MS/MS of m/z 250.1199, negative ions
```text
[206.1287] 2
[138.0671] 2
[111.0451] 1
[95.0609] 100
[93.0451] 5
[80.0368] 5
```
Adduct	[M-H]-
Candidate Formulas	C12H17N3O3 (+0.7 ppm), C10H19F2N3S (+1.6 ppm), C11H22ClNO3 (-6.5 ppm); 8 CHNOPSFCl formulas within 10 ppm
Formula	C12H17N3O3
Fragments	95.0609 C5H7N2-, 93.0451 C5H5N2-
Groups	carboxylic acid, amide, pyrazole
Smiles	Cc1c(C(=O)NC2(C(=O)O)CCCC2)cnn1C
Instrument	Bruker timsTOF Pro 2
Collision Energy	40 eV
Ccs	165.8
